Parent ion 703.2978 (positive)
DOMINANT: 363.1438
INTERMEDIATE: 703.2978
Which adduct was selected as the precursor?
[2M+Na]+
Which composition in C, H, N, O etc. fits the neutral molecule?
C18H20N4O3
What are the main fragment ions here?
363.1438 C18H20N4NaO3+
Degree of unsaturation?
11
Which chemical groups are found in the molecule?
methoxy, tertiary amine, benzene ring, morpholine, pyrazole, pyrimidine
Which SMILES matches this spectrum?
COc1cccc(C2CN(Cc3cc(=O)n4nccc4[nH]3)CCO2)c1
So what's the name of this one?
5-{[2-(3-methoxyphenyl)morpholin-4-yl]methyl}-4H,7H-pyrazolo[1,5-a]pyrimidin-7-one
Instrument:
Bruker timsTOF Pro 2
Energy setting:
stepped 20/40/60 eV
CCS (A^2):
281.1
